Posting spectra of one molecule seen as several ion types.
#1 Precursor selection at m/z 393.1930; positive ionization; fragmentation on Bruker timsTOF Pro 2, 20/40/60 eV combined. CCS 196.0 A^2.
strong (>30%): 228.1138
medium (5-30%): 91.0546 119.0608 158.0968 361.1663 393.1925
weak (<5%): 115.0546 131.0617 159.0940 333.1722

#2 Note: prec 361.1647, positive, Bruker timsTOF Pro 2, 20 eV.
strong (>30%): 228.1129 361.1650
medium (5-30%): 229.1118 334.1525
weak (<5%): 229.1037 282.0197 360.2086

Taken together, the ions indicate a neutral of 392.1857 from 393.1930 as [M+H]+; 392.1836 from 361.1647 as [M+H-CH3OH]+.
{"formula": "C22H24N4O3", "fragments": "from the [M+H-CH3OH]+ precursor, 228.1129 C13H14N3O+", "name": "methyl 2-(2-{5-methyl-1-[2-(propan-2-yl)phenyl]-1H-1,2,4-triazole-3-amido}phenyl)acetate", "smiles": "COC(=O)Cc1ccccc1NC(=O)c1nc(C)n(-c2ccccc2C(C)C)n1"}
